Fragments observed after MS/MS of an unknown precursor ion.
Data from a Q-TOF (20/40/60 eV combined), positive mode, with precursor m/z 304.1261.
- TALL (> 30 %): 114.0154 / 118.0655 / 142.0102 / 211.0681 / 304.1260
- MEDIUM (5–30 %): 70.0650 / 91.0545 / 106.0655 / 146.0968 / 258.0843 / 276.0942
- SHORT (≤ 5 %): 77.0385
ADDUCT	[M+H]+
FORMULA	C16H15F2N3O
SMILES	O=C(c1ncc(F)cc1F)N1CCC(Nc2ccccc2)C1
